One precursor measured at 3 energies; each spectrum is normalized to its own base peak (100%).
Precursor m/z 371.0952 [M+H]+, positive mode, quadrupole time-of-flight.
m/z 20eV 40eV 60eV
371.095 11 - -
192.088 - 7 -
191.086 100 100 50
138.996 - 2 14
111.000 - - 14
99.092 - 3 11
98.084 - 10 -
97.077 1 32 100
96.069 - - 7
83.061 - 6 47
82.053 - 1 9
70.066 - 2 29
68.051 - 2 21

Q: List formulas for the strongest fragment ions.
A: 111.000 C6H4Cl+, 99.092 C5H11N2+, 97.077 C5H9N2+, 83.061 C4H7N2+, 70.066 C4H8N+, 68.051 C4H6N+
Q: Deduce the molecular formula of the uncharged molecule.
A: C15H19ClN4O3S
Q: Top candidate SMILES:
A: o1nc(CN2CCN(S(=O)(=O)CC)CC2)nc1-c1cccc(Cl)c1
